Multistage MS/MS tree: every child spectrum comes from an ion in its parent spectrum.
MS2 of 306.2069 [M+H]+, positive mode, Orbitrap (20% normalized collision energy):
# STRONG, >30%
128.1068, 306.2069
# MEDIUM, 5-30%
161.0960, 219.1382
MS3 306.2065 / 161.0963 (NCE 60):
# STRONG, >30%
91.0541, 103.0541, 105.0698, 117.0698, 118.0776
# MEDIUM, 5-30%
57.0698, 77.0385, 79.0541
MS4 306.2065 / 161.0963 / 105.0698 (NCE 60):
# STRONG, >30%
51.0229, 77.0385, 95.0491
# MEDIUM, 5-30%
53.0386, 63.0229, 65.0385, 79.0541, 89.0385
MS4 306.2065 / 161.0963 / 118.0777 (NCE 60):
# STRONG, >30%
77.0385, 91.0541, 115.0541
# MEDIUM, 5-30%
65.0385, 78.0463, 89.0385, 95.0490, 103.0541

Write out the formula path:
C18H28NO3+, minus C7H15NO2 gives C11H13O+, minus C3H4O gives C8H9+
C18H28NO3+, minus C7H15NO2 gives C11H13O+, minus C2H3O gives C9H10+
Formula	C18H27NO3
Smiles	CC(CN1CCOCC1)OC(=O)c1ccc(C(C)(C)C)cc1
